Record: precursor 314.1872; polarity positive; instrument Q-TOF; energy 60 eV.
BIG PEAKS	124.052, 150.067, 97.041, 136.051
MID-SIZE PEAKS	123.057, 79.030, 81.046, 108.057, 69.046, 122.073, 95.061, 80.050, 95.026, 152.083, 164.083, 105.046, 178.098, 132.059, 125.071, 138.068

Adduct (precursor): [M+H]+. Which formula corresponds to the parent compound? C18H23N3O2. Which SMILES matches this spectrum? CCOc1nccnc1N1CCC(Oc2ccc(C)cc2)CC1.
